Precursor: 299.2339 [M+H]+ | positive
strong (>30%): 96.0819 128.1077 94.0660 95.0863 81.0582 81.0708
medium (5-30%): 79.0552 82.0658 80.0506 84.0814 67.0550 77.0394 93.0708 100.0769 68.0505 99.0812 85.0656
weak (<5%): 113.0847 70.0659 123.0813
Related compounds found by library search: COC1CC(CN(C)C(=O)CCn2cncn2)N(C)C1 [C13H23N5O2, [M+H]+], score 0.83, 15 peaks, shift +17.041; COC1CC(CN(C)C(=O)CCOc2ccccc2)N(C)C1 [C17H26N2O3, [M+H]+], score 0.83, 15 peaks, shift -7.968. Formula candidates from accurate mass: C16H30N2O3 (+3.3 ppm), C14H27FN6 (-5.0 ppm), C16H30F4 (-5.8 ppm), C9H27FN8O2 (+8.5 ppm); 5 CHNOPSFCl formulas within 10 ppm. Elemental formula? C16H30N2O3. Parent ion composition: C16H31N2O3+. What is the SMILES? COC1CC(CN(C)C(=O)CC2(O)CCCCC2)N(C)C1. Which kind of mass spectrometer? Bruker timsTOF Pro 2. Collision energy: 60 eV. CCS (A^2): 171.6.
